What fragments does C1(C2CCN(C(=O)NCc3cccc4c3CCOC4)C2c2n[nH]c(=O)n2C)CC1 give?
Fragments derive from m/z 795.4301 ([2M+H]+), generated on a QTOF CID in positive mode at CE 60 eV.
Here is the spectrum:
# MAJOR, 30-100%
209.1402 [C10H17N4O+]; 147.0809 [C10H11O+]; 110.0968 [C7H12N+]
# MODERATE, 5-30%
398.2177 [C21H28N5O3+]; 381.1937 [C21H25N4O3+]; 355.2124; 252.1461 [C11H18N5O2+]; 235.1192 [C11H15N4O2+]; 192.1136 [C10H14N3O+]; 117.0705 [C9H9+]; 100.0510 [C3H6N3O+]
# MINOR, 0-5%
180.1137 [C9H14N3O+]
Collision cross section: 267.2
